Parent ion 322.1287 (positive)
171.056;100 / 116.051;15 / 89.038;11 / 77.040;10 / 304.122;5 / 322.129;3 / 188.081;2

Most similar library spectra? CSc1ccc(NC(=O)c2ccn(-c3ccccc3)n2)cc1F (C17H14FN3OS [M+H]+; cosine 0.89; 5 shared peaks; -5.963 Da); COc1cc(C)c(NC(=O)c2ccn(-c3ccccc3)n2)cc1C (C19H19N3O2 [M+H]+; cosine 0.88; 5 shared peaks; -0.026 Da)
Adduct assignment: [M+H]+
MolecularFormula: C17H15N5O2
Formula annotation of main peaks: 304.122 C17H14N5O+; 171.056 C10H7N2O+; 77.040 C6H5+
Any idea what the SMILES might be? NC(=O)Nc1ccc(NC(=O)c2ccn(-c3ccccc3)n2)cc1
MS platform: Bruker timsTOF Pro 2
CE: 20/40/60 eV combined
Collision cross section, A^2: 270.1
